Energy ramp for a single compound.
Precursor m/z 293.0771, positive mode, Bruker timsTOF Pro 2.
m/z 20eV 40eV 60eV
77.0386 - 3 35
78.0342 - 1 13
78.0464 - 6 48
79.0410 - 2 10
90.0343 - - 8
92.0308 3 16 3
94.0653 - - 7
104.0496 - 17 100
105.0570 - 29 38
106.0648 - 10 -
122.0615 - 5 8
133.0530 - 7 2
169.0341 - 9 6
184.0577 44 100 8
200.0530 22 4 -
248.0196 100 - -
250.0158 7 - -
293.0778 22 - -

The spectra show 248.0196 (C9H8F2NO3S+) as the strongest signal at low energy, with 104.0496 (C7H6N+) taking its place at high energy.
Adduct: [M+H]+
Formula: C11H14F2N2O3S
Smiles: CN(C(=O)C(F)F)c1ccc(S(=O)(=O)N(C)C)cc1
Name: N-[4-(dimethylsulfamoyl)phenyl]-2,2-difluoro-N-methylacetamide
